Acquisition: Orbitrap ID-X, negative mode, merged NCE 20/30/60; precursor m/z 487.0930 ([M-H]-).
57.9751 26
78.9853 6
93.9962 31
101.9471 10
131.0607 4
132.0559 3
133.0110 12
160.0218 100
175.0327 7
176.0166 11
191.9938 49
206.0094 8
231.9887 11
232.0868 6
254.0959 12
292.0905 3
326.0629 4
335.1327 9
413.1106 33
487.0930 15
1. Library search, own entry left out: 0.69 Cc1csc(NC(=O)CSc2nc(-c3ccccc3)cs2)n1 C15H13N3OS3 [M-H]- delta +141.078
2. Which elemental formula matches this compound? C22H24N4O3S3
3. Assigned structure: c1ccc(N2CCN(S(C)(=O)=O)CC2)c(NC(=O)CSc2nc(-c3ccccc3)cs2)c1
4. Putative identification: N-{2-[4-(methylsulfonyl)-1-piperazinyl]phenyl}-2-[(4-phenyl-1,3-thiazol-2-yl)sulfanyl]acetamide
